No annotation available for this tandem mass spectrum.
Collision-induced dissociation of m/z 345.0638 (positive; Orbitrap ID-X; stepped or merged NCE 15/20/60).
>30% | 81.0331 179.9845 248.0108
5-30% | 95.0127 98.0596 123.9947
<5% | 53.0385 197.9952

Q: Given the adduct [M+H]+, what is the neutral mass? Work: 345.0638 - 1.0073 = 344.0565 Da.
Elemental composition C17H13ClN2O4 (+0.4 ppm, RDBE 12), picked from 59 formulas within 5 ppm.
Diagnostic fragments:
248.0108 C12H7ClNO3+, loss of C5H7NO
179.9845 C8H3ClNO2+, loss of C9H11NO2
98.0596 C5H8NO+, loss of C12H6ClNO3
95.0127 C5H3O2+, loss of C12H11ClN2O2
81.0331 C5H5O+, loss of C12H9ClN2O3
Fragment-to-structure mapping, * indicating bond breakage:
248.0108 *C(=O)c1cc(Cl)ccc1NC(=O)c1ccco1
179.9845 *C(=O)Nc1ccc(Cl)cc1C(*)=O
98.0596 *NCc1ccco1
95.0127 *C(=O)c1ccco1
Result: N-(4-chloro-2-{[(2-furylmethyl)amino]carbonyl}phenyl)-2-furamide | C17H13ClN2O4 | O=C(Nc1ccc(Cl)cc1C(=O)NCc1ccco1)c1ccco1
Some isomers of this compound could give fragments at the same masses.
